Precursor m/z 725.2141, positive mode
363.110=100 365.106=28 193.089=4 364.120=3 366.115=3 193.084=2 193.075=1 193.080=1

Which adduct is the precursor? [2M+H]+. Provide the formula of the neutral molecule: C18H19ClN2O4. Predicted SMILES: COc1cc(CCC(=O)Nc2ccc(Cl)c(C(N)=O)c2)cc(OC)c1. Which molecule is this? 2-chloro-5-[3-(3,5-dimethoxyphenyl)propanamido]benzamide. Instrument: Bruker timsTOF Pro 2. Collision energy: 20 eV. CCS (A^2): 245.5.
